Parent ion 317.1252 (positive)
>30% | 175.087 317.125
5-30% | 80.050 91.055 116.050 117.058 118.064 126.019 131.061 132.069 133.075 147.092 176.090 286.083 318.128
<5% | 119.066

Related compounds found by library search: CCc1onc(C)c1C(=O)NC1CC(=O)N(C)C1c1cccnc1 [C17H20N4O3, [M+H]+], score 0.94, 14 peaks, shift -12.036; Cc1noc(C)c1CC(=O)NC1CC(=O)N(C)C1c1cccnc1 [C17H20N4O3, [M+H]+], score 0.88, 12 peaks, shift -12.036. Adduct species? [M+H]+. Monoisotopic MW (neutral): 316.1172. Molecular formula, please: C15H16N4O4. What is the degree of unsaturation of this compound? 10. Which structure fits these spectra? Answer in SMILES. COc1cc(C(=O)NC2CC(=O)N(C)C2c2cccnc2)on1. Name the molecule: 3-methoxy-N-[(2S,3R)-1-methyl-5-oxo-2-(pyridin-3-yl)pyrrolidin-3-yl]-1,2-oxazole-5-carboxamide. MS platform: Bruker timsTOF Pro 2. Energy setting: 20/40/60 eV combined. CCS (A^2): 182.4.
